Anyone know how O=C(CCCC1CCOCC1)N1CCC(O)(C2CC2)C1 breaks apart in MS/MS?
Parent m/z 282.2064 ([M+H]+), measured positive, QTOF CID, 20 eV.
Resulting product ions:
strong (>30%): 110.097 [C7H12N+] 264.196 [C16H26NO2+]
medium (5-30%): 246.186 [C16H24NO+] 282.207 [C16H28NO3+]
weak (<5%): 128.107 [C7H14NO+] 234.188 [C15H24NO+]
